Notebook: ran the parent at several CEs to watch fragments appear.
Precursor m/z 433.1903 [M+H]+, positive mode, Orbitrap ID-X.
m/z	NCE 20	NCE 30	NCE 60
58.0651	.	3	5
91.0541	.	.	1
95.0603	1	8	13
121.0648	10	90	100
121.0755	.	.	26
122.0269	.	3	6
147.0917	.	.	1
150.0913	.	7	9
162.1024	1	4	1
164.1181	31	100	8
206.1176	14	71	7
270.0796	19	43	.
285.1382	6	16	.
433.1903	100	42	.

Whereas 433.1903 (C21H29N4O4S+) is the most intense fragment under gentle conditions, 121.0648 (C8H9O+) prevails under harsh ones.
1. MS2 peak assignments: 285.1382 C12H21N4O2S+, 270.0796 C12H16NO4S+, 206.1176 C12H16NO2+, 164.1181 C9H14N3+, 121.0755 C7H9N2+, 121.0648 C8H9O+, 95.0603 C5H7N2+
2. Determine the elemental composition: C21H28N4O4S
3. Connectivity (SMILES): c1cccnc1N1CCN(S(=O)(=O)CCCNC(=O)Cc2ccc(OC)cc2)CC1
